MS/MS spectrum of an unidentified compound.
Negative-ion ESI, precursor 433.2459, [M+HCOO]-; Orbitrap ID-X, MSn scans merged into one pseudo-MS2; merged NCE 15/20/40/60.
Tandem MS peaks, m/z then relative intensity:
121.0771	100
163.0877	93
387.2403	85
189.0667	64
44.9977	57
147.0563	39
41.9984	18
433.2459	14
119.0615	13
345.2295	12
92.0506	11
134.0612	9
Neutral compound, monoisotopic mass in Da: 388.2474. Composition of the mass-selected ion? C22H33N4O5-. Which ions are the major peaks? 387.2403 C21H31N4O3-, 189.0667 C10H9N2O2-, 163.0877 C9H11N2O-, 147.0563 C8H7N2O-, 121.0771 C7H9N2-. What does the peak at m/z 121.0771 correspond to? C7H9N2-. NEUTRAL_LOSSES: CH2O2 (formic acid from the adduct) to 387.2403. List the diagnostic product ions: 41.9984 = cyanate. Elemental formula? C21H32N4O3. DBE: 8. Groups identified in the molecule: amide, tertiary amine, urea, benzene ring, morpholine. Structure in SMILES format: CC(=O)Nc1cccc(CNC(=O)NCC2(N3CCOCC3)CCCCC2)c1.
